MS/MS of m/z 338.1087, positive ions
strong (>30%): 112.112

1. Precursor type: [M+H]+
2. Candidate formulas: C16H20ClN3OS (-0.4 ppm), C12H19NO10 (+1.6 ppm), C11H17F2N5O3S (-1.8 ppm), C13H21ClFN3O2S (-3.8 ppm), C17H21ClNO2P (+4.7 ppm); 34 CHNOPSFCl formulas within 5 ppm
3. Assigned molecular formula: C16H20ClN3OS
4. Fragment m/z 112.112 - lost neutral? C9H7ClN2OS
5. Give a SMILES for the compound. CC1CCN(Cc2nnc(SCc3ccc(Cl)cc3)o2)CC1
6. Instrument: Orbitrap ID-X
7. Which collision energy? NCE 30
